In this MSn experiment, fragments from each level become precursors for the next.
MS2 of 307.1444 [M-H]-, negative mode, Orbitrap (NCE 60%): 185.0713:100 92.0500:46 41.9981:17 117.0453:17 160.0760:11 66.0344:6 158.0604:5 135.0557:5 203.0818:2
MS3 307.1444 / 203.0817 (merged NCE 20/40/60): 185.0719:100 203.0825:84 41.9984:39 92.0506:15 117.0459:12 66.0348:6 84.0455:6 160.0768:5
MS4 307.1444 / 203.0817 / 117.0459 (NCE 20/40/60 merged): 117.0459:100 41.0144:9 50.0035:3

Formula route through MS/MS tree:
C19H19N2O2-, minus C8H8 gives C11H11N2O2-, minus C4H6O2 gives C7H5N2-
Formula: C19H20N2O2
Smiles: O=C(NCCc1ccccc1)c1ccccc1NC(=O)C1CC1
